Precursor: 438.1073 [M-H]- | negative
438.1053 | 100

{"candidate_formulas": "C23H16F3N3O3 (+0.5 ppm), C21H18F5N3S (+0.9 ppm), C21H27ClNO3PS (+1.8 ppm); 125 CHNOPSFCl formulas within 5 ppm", "formula": "C23H16F3N3O3", "instrument": "Orbitrap ID-X", "collision_energy": "NCE 20"}
